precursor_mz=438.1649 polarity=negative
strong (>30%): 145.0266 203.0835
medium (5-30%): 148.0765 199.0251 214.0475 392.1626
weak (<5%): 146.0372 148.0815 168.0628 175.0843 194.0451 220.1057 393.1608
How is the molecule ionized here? [M+HCOO]-
Formulas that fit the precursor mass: C20H22F3N3O2 (+0.7 ppm), C12H29FN3O8P (-2.4 ppm), C16H24N7O3P (-2.9 ppm), C13H27F4N5S2 (+5.8 ppm), C19H28N3O2PS (+6.9 ppm); 98 CHNOPSFCl formulas within 10 ppm
What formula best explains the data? C20H22F3N3O2
Elemental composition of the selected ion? C21H23F3N3O4-
Fragment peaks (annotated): 392.1626 C20H21F3N3O2-; 199.0251 C9H4F3NO-; 148.0765 C9H10NO-; 145.0266 C7H4F3-
Please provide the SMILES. CC(NC(=O)NCc1ccc(C(=O)N(C)C)cc1)c1ccc(C(F)(F)F)cc1
MS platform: Bruker timsTOF Pro 2
Which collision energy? 40 eV
CCS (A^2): 204.8
